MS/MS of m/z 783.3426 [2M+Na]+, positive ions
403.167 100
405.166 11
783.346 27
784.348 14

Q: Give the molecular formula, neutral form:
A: C19H28N2O4S
Q: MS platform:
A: Bruker timsTOF Pro 2
Q: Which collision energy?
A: 20 eV
Q: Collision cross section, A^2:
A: 272.9
